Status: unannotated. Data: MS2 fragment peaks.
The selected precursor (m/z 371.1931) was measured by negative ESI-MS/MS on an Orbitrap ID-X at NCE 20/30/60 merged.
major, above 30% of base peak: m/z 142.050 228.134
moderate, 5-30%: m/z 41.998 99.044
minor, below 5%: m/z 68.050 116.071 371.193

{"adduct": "[M-H]-", "formula": "C16H28N4O6", "groups": "carboxylic acid; urea; piperazine", "smiles": "CC(C)C(NC(=O)N1CCN(C(=O)NC(C(=O)O)C(C)C)CC1)C(=O)O"}
